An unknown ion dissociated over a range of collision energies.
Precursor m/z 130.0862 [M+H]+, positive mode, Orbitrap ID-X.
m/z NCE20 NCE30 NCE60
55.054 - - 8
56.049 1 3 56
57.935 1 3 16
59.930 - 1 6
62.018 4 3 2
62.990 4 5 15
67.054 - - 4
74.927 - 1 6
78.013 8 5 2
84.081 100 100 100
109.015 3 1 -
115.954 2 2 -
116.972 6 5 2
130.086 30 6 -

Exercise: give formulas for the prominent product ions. 84.081 C5H10N+; 56.049 C3H6N+
Which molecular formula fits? C6H11NO2
Which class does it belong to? Carboxylic acids and derivatives / Amino acids, peptides, and analogues
Connectivity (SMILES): O=C(O)C1CCCCN1
Compound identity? L-pipecolate
Reported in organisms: Phaseolus vulgaris, Lunaria annua, Homo sapiens, Phaseolus lunatus, among others
